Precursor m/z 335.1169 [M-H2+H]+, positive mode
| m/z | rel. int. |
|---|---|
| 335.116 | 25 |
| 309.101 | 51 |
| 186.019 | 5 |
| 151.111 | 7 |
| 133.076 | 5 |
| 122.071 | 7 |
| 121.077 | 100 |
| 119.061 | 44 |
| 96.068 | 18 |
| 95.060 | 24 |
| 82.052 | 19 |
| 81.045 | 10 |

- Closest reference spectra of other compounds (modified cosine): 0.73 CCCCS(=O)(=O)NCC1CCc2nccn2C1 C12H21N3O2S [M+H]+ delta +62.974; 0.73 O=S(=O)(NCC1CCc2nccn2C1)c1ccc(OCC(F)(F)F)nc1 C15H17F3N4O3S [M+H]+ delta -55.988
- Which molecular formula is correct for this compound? C15H20N4O3S
- Deduced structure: CCOc1ccc(S(=O)(=O)NCC2CCc3nccn3C2)cn1
- Instrument: Bruker timsTOF Pro 2
- Energy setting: stepped 20/40/60 eV
- CCS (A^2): 177.2
